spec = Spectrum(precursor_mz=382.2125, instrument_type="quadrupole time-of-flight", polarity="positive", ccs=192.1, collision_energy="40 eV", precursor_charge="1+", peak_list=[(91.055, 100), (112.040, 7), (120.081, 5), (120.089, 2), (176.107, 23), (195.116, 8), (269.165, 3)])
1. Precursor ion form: [M+H]+
2. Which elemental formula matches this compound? C22H27N3O3
3. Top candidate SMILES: O=C(CNC(=O)C1CN(Cc2ccccc2)CCO1)NCCc1ccccc1
4. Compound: 2-[(4-benzylmorpholin-2-yl)formamido]-N-(2-phenylethyl)acetamide
